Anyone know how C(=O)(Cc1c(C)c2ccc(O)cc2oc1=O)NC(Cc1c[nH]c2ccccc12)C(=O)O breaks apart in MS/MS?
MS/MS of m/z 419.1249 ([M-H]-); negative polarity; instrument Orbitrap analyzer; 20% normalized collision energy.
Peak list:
strong (>30%): 215.0334 419.1226 135.0441
medium (5-30%): 203.0811 375.1328 239.0809 229.0602
weak (<5%): 189.0543 246.0756 109.0286
